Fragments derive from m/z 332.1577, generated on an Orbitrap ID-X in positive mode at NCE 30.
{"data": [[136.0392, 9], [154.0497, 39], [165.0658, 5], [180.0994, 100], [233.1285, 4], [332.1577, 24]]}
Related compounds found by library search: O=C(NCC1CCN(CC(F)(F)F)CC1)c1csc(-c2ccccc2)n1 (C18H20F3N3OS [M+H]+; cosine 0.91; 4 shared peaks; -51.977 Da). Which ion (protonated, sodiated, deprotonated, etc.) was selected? [M+H]+. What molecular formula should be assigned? C15H20F3N3O2. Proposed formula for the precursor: C15H21F3N3O2+. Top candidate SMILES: C1CN(CC(F)(F)F)CCC1CNC(=O)c1cccn(C)c1=O.
